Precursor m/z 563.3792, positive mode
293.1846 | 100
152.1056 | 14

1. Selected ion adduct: [2M+Na]+
2. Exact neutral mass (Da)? 270.1943
3. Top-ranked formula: C14H26N2O3
4. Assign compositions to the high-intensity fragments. 293.1846 C14H26N2NaO3+; 152.1056 C7H15NNaO+
5. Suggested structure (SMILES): CC(C)(O)CN(C(=O)NC1CCCOCC1)C1CC1
6. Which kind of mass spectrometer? Bruker timsTOF Pro 2
7. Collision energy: 40 eV
8. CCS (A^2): 238.2
